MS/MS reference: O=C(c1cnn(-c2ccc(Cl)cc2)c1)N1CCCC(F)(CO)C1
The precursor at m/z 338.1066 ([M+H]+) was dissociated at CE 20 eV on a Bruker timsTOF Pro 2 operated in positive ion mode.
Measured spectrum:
#m/e | abundance | label
205.0168 | 1.00 | C10H6ClN2O+
338.1071 | 0.53 | C16H18ClFN3O2+
318.1014 | 0.35 | C16H17ClN3O2+
288.0904 | 0.03 | 
300.0900 | 0.02 | C16H15ClN3O+
